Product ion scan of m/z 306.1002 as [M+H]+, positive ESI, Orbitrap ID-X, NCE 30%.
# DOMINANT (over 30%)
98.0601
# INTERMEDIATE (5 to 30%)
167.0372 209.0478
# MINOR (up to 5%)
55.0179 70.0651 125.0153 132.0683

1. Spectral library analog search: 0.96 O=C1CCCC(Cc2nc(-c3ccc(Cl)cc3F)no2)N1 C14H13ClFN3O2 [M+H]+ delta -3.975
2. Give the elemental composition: C15H16ClN3O2
3. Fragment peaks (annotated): 209.0478 C10H10ClN2O+, 167.0372 C8H8ClN2+, 98.0601 C5H8NO+, 70.0651 C4H8N+, 55.0179 C3H3O+
4. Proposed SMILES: o1nc(Cc2cccc(Cl)c2)nc1CC1CCCC(=O)N1
